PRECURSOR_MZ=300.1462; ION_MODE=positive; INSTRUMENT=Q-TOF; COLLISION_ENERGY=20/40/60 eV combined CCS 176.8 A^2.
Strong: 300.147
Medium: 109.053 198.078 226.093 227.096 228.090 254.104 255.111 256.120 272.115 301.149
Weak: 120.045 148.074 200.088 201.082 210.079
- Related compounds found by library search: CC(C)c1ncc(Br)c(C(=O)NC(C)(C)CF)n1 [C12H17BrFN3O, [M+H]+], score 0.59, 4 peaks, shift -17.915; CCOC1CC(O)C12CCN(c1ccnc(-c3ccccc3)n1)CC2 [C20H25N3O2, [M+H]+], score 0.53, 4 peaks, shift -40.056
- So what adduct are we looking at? [M+H]+
- MolecularFormula: C15H17N5O2
- Resolved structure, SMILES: CCn1cnc2c(Nc3ccc(OCCO)cc3)ncnc21
